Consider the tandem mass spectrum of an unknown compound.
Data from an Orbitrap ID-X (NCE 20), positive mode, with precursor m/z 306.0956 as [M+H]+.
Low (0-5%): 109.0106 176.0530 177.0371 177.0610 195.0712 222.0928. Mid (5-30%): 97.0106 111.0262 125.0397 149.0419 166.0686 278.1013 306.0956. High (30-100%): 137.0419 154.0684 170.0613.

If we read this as [M+H]+, the neutral should be 306.0956 - 1.0073 = 305.0883 Da.
Accurate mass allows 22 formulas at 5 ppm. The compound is C16H16FNO2S (-0.8 ppm, 9 rings plus double bonds).
Annotated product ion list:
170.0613 C8H9FNO2+, loss of C8H8S
166.0686 C9H12NS+, loss of C7H5FO2
154.0684 C8H12NS+, loss of C8H5FO2
137.0419 C8H9S+, loss of C8H8FNO2
125.0397 C7H6FO+, loss of C9H11NOS
111.0262 C6H7S+, loss of C10H10FNO2
97.0106 C5H5S+, loss of C11H12FNO2
Annotation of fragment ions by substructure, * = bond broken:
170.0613 *NC(=O)COc1ccccc1F
154.0684 *NCC1(c2cccs2)CC1
137.0419 *CC1(c2cccs2)CC1
125.0397 *COc1ccccc1F
The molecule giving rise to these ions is O=C(COc1ccccc1F)NCC1(c2cccs2)CC1 (C16H16FNO2S).
